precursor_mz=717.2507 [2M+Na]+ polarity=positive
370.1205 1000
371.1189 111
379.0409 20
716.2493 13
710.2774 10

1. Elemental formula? C17H21N3O3S
2. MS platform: Bruker timsTOF Pro 2
3. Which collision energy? 20 eV
4. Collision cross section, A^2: 260.8
